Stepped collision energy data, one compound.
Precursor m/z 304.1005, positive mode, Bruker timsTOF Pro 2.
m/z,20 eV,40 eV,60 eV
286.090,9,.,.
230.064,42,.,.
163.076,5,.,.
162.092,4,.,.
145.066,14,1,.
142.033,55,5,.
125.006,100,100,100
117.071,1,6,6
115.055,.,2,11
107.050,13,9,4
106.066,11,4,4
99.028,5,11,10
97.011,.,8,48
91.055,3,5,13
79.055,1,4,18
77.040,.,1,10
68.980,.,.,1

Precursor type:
[M+H]+
Determine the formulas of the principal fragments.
230.064 C13H12NOS+, 145.066 C10H9O+, 142.033 C6H8NOS+, 125.006 C6H5OS+, 115.055 C9H7+, 106.066 C7H8N+, 99.028 C5H7S+, 97.011 C5H5S+
Write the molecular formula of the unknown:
C16H17NO3S
Give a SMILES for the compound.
Cc1cscc1C(=O)NC(c1ccccc1)C(C)C(=O)O
